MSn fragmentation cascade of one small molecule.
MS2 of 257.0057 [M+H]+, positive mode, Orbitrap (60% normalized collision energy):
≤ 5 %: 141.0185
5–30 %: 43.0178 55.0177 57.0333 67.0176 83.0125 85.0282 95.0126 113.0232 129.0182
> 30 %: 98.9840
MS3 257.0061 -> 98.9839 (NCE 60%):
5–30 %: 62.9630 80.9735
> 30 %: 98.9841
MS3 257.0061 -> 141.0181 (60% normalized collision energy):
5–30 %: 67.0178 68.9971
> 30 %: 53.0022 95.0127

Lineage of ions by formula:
C6H10O9P+ -(C6H6O5)-> H4O4P+
C6H10O9P+ -(H5O5P)-> C6H5O4+
FORMULA: C6H9O9P
SMILES: O=C1OC(C(O)CO)C(O)=C1OP(=O)(O)O
NAME: L-Ascorbic acid 2-phosphate
